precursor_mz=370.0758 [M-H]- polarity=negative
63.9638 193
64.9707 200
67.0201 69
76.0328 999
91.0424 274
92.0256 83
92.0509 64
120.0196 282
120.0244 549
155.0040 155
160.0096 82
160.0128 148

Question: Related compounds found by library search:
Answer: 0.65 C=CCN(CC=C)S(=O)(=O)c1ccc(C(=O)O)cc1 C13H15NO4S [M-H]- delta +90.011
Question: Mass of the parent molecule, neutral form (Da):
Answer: 371.0827
Question: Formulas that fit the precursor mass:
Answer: C19H17NO5S (+0.9 ppm), C10H17ClF2N7O2P (-1.9 ppm), C11H21N3O7S2 (+2.7 ppm); 130 CHNOPSFCl formulas within 10 ppm
Question: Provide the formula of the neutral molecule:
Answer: C19H17NO5S
Question: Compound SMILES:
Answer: O=C(OCc1ccccc1)c1cccc(S(=O)(=O)NCc2ccco2)c1
Question: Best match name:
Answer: benzyl 3-{[(furan-2-yl)methyl]sulfamoyl}benzoate
Question: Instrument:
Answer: Bruker timsTOF Pro 2
Question: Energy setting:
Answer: 60 eV
Question: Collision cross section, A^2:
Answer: 190.6
